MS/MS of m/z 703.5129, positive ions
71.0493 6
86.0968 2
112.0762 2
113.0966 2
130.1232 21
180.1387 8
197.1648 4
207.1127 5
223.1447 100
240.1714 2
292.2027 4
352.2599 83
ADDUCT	[2M+H]+
NEUTRAL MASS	351.2522
FORMULA	C19H33N3O3
PRECURSOR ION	C38H67N6O6+
FRAGMENTS	352.2599 C19H34N3O3+, 223.1447 C12H19N2O2+, 180.1387 C11H18NO+, 130.1232 C7H16NO+, 71.0493 C4H7O+
SMILES	CC(C)OC1(C)CC1NC(=O)NC1CCC(C(=O)N2CCCCC2)C1
INSTRUMENT	Bruker timsTOF Pro 2
COLLISION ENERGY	20/40/60 eV combined
CCS	288.2
